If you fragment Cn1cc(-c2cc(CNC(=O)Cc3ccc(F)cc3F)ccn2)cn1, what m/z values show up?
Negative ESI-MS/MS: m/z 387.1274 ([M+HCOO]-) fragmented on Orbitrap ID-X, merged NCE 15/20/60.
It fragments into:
[44.998, 903]
[127.036, 155]
[134.040, 70]
[149.027, 605]
[162.035, 42]
[321.115, 999] "C18H14FN4O-"
[341.121, 221] "C18H15F2N4O-"
